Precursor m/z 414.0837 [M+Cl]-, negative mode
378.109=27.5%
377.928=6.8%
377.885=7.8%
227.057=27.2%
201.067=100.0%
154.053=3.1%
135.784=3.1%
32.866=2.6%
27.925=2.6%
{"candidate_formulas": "C18H16F3N3O3 (-0.2 ppm), C11H16F3N9OS (-2.0 ppm), C11H25Cl2FN5O2P (+9.5 ppm); 128 CHNOPSFCl formulas within 10 ppm", "formula": "C18H16F3N3O3", "groups": "amide; benzene ring; pyridine; trifluoromethyl", "smiles": "O=C(Nc1ccccc1C(=O)NC1CC1)c1ccnc(OCC(F)(F)F)c1", "instrument": "Bruker timsTOF Pro 2", "collision_energy": "40 eV", "ccs": "277.8"}
